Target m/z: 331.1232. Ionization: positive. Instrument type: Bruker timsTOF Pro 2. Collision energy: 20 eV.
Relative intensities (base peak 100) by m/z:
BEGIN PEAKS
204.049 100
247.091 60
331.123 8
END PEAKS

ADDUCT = [M+H]+
FORMULA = C16H18N4O2S
SMILES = COc1cccc(-c2nc(CN(C)Cc3noc(C)n3)cs2)c1
